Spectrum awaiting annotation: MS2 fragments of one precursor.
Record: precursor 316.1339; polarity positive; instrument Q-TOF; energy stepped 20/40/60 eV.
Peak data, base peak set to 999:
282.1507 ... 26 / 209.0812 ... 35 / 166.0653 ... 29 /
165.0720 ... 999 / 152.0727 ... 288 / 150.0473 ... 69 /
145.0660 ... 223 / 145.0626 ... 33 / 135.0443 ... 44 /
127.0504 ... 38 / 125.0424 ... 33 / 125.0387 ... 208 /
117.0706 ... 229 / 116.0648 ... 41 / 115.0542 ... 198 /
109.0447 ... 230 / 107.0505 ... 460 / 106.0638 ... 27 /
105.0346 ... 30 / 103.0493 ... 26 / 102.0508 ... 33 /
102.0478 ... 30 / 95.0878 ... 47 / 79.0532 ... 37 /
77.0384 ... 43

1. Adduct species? [M+H]+
2. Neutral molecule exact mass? 315.1271
3. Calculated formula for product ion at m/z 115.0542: C9H7+
4. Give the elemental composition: C18H18FNO3
5. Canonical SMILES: O=C(Cc1cccc(O)c1)NC1CCCOc2c(F)cccc21
